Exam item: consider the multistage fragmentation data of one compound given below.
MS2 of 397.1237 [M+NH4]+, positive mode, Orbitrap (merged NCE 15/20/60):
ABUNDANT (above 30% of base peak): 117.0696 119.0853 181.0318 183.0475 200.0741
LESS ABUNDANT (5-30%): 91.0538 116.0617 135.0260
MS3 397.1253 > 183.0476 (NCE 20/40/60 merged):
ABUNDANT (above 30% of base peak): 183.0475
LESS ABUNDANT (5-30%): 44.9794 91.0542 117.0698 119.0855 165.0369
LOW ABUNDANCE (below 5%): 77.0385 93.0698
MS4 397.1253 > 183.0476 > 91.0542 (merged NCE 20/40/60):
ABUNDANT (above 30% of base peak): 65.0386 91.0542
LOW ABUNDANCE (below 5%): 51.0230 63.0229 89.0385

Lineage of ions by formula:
C18H25N2O4S2+ -(C9H14N2O2S)-> C9H11O2S+ -(C2H4O2S)-> C7H7+
formula	C18H21NO4S2
smiles	C1C(NS(=O)(=O)CCc2ccc(C)cc2)c2ccccc2CS1(=O)=O
